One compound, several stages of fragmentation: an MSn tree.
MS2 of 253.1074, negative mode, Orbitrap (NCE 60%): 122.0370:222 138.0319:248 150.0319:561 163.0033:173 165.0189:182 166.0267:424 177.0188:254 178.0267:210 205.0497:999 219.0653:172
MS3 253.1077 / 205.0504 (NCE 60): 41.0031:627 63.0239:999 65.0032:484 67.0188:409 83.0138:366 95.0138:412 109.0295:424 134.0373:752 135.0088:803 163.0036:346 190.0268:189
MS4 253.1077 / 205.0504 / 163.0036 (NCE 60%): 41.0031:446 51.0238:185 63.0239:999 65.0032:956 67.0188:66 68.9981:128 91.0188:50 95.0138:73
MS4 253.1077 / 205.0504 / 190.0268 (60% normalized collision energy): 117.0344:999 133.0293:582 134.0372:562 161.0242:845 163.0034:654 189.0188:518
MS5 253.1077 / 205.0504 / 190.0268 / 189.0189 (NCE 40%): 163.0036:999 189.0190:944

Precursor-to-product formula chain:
C13H17O5-, minus C2H8O gives C11H9O4-, minus C3H6 gives C8H3O4-
C13H17O5-, minus C2H8O gives C11H9O4-, minus CH3 gives C10H6O4-, minus H gives C10H5O4-
adduct: [M-H]-
formula: C13H18O5
class: Organic oxygen compounds > Organooxygen compounds > Carbonyl compounds
smiles: CCCC(=O)c1c(OC)cc(O)c(CCO)c1O
name: Phomalone
reported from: Leptosphaeria etheridgei
